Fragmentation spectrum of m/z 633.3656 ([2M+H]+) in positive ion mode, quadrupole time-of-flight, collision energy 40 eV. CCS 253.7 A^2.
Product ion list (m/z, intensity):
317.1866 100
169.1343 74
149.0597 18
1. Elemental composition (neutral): C18H24N2O3
2. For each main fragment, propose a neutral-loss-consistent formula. 317.1866 C18H25N2O3+; 169.1343 C9H17N2O+; 149.0597 C9H9O2+
3. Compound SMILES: CCc1cc(C(=O)N2CCC(C(=O)N3CCCC3)C2)ccc1O
